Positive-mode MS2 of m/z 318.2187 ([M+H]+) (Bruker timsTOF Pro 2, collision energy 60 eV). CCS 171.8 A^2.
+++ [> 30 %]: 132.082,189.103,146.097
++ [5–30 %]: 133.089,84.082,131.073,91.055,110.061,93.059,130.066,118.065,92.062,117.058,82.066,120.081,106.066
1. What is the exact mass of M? 317.2103
2. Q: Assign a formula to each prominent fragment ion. 189.103 C11H13N2O+, 146.097 C10H12N+, 132.082 C9H10N+
3. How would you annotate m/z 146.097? C10H12N+
4. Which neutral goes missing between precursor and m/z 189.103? C7H15NO
5. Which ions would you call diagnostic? 84.082 = tetrahydropyridinium (piperidine type)
6. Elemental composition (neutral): C18H27N3O2
7. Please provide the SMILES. C1OCC1(C)CNC(=O)N1CCC(N(C)c2ccccc2)CC1
